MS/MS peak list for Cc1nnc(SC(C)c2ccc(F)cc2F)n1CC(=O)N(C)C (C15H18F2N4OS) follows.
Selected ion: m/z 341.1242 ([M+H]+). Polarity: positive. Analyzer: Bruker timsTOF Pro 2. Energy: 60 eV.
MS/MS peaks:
69.0451 → 10, 71.9908 → 5, 75.0230 → 9, 99.0015 → 100, 100.9974 → 5, 101.0390 → 50, 121.0456 → 24, 128.0284 → 83, 129.0447 → 3, 130.0248 → 5, 141.0519 → 13, 156.0234 → 50
